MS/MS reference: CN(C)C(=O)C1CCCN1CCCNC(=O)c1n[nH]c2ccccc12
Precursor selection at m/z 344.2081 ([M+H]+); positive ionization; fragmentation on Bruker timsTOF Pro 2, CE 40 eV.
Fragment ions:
202.0981 100
145.0401 70
174.0668 20
84.0811 11
144.0559 6
271.1558 5
CCS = 184.8
